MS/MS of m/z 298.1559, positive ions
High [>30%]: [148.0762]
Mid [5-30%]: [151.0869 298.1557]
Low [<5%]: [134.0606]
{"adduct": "[M+H]+", "formula": "C17H19N3O2", "fragments": "151.0869 C8H11N2O+, 148.0762 C9H10NO+, 134.0606 C8H8NO+", "groups": "amide; pyridine", "smiles": "Cc1cnc(C(=O)NC2CCOC2c2ccncc2)c(C)c1", "name": "rac-3,5-dimethyl-N-[(2R,3S)-2-(pyridin-4-yl)oxolan-3-yl]pyridine-2-carboxamide", "instrument": "Bruker timsTOF Pro 2", "collision_energy": "20 eV", "ccs": "177.8"}
